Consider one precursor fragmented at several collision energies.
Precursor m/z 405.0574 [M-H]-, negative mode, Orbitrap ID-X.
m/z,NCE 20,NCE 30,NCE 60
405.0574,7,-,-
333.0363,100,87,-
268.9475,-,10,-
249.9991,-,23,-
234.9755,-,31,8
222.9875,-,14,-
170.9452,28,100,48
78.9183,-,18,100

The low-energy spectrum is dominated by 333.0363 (C14H14BrN4O-), the high-energy spectrum by 78.9183 (Br-).
Question: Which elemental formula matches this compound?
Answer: C17H19BrN4O3
Question: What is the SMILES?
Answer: CC(Oc1ccc(Br)cc1)C(=O)Nc1cnn(CC(=O)NC2CC2)c1
